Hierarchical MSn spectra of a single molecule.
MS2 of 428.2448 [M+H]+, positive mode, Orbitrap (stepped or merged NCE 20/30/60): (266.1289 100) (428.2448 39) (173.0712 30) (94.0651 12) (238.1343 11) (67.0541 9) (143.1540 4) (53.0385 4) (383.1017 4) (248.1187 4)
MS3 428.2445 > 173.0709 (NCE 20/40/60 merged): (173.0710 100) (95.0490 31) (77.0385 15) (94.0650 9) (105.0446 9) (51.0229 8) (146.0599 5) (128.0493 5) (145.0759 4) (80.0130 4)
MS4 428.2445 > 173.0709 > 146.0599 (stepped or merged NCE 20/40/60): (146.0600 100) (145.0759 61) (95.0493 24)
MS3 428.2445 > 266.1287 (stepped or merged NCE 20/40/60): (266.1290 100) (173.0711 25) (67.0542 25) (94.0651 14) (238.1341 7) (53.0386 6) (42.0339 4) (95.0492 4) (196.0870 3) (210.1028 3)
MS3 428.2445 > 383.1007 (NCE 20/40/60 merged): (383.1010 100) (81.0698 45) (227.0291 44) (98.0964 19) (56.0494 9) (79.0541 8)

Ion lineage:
C26H30N5O+ -(C16H21N3)-> C10H9N2O+ -(CHN)-> C9H8NO+
C26H30N5O+ -(C10H14N2)-> C16H16N3O+
FORMULA: C26H29N5O
SMILES: O=C(C1CCCN(c2ccc(-c3ccccc3)nn2)C1)N1CCN(c2ccccc2)CC1
